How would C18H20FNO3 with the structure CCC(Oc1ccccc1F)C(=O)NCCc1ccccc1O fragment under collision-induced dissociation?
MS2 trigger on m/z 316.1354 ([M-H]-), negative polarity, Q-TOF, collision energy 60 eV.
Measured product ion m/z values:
111.0257	1.00
110.0416	0.52
119.0502	0.11
91.0190	0.11
107.0378	0.11
108.0456	0.10
90.0348	0.10
118.0297	0.08
CCS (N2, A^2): 173.9
